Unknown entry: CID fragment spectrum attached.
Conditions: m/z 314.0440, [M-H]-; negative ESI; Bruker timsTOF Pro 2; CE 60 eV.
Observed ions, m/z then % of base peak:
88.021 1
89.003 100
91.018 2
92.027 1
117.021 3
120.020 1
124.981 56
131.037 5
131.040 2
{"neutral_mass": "315.0510", "precursor_ion": "C13H13ClNO6-", "fragments": "124.981 C6H2ClO-; 89.003 C6HO-", "formula": "C13H14ClNO6", "rdbe": "7", "groups": "carboxylic acid, amide, methoxy, benzene ring, aryl chloride", "name": "2-[(7-chloro-1,3-dioxaindan-5-yl)formamido]-4-methoxybutanoic acid", "smiles": "C(CCOC)(NC(=O)c1cc(Cl)c2c(c1)OCO2)C(=O)O"}
